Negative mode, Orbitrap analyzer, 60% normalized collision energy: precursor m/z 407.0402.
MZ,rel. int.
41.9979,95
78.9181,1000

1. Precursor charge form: [M-H]-
2. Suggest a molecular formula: C21H17BrN2O2
3. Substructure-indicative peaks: 41.9979 = cyanate
4. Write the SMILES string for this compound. c1cccc2[nH]cc(C(CNC(=O)c3ccco3)c3ccc(Br)cc3)c12
